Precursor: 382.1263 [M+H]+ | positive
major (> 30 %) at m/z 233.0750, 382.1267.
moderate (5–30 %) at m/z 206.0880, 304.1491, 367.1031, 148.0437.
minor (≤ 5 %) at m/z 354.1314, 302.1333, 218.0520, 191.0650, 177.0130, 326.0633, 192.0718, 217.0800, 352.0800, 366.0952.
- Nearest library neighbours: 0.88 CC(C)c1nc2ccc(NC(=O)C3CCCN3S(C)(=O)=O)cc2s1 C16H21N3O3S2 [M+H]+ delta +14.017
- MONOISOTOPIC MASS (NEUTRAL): 381.1181
- Formula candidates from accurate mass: C14H21F6NO2S (-1.8 ppm), C17H23N3O3S2 (+2.5 ppm), C11H24N7O2PS2 (+5.2 ppm), C9H26Cl2N7O3P (-5.7 ppm), C14H16F5N5O2 (-8.9 ppm); 121 CHNOPSFCl formulas within 10 ppm
- Identify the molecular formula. C17H23N3O3S2
- Ion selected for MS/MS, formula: C17H24N3O3S2+
- Structure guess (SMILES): CC(C)(C)c1nc2ccc(NC(=O)C3CCCN3S(C)(=O)=O)cc2s1
- Which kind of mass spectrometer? Bruker timsTOF Pro 2
- Energy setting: 40 eV
- CCS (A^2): 196.8
